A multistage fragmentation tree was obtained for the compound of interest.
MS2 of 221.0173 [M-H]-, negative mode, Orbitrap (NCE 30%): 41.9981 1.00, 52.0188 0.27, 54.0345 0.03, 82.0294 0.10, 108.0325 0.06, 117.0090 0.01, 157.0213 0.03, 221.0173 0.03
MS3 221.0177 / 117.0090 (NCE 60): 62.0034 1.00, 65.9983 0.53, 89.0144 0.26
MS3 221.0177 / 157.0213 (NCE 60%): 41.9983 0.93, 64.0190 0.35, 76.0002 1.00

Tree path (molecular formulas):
C7H4F3N2O3-, minus CH3F3O2 gives C6HN2O-
C7H4F3N2O3-, minus CHFO2 gives C6H3F2N2O-
{"formula": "C7H5F3N2O3", "smiles": "O=C(O)C1CC1c1nc(C(F)(F)F)no1"}
